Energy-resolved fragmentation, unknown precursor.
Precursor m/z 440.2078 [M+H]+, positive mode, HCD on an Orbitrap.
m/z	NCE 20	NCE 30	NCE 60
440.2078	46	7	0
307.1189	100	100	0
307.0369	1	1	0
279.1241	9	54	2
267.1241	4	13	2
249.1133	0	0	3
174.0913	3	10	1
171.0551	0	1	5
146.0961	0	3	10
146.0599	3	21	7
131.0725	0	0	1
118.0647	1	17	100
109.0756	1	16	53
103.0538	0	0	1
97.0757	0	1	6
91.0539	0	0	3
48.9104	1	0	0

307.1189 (C17H15N4O2+) is most intense at low collision energy but is overtaken by 118.0647 (C8H8N+) at high collision energy.
Fragments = 307.1189 C17H15N4O2+; 279.1241 C16H15N4O+; 267.1241 C15H15N4O+; 174.0913 C11H12NO+; 146.0961 C10H12N+; 146.0599 C9H8NO+; 118.0647 C8H8N+
Formula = C26H25N5O2
Smiles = Cc1cc(C)n(-c2nc(-c3ccccc3)cc(=O)n2CC(=O)N2CCCc3ccccc32)n1
